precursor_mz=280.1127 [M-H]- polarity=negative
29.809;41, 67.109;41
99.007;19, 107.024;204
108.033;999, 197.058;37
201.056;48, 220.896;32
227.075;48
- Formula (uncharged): C13H19N3O2S
- Please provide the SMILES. CC1(C)CN(C(=O)Nc2ccc(=O)n(C)c2)CCS1
- Instrument: Bruker timsTOF Pro 2
- Collision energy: 60 eV
- Collision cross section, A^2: 188.4
